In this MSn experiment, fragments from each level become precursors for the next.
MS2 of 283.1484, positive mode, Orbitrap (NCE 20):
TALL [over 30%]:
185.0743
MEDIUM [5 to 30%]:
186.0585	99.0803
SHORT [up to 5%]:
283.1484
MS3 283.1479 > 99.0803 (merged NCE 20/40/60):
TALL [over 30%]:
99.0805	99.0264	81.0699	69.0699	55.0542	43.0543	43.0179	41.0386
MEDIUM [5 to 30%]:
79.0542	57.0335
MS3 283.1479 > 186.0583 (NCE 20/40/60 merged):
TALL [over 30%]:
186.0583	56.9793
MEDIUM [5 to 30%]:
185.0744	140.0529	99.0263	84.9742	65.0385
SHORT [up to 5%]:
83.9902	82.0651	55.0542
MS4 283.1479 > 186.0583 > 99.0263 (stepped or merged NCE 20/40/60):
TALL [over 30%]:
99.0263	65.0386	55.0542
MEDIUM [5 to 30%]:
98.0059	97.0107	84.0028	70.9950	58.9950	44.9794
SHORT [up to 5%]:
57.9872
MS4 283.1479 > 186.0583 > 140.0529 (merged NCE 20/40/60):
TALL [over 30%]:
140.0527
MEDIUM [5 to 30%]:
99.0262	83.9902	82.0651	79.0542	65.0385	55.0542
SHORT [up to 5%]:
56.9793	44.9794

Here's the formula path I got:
C14H23N2O2S+ -(C8H12N2OS)-> C6H11O+
1. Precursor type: [M+H]+
2. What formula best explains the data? C14H22N2O2S
3. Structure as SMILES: C(c1nc(C(=O)NC2(C)CCOCC2)cs1)C(C)C
